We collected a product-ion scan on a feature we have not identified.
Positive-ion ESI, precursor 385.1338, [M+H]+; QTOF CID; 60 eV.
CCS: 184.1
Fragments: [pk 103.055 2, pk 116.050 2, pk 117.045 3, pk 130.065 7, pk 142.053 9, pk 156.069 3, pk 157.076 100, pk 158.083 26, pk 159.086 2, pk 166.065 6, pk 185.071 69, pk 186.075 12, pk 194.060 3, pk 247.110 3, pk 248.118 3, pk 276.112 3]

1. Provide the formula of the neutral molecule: C19H20N4O3S
2. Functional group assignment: amide, sulfonamide, benzene ring
3. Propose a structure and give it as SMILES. Cc1nc2ccc(C(=O)Nc3ccc(S(=O)(=O)N(C)C)cc3)cc2nc1C
